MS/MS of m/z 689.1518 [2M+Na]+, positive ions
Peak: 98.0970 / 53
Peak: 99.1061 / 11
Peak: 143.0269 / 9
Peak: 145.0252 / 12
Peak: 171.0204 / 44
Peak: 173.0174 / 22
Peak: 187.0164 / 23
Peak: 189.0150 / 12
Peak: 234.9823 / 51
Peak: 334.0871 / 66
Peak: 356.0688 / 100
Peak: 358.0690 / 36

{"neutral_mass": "333.0802", "formula": "C14H20ClNO4S", "smiles": "C1CCCN(S(=O)(=O)c2cc(OC)c(Cl)cc2OC)CC1", "instrument": "Bruker timsTOF Pro 2", "collision_energy": "60 eV", "ccs": "251.2"}
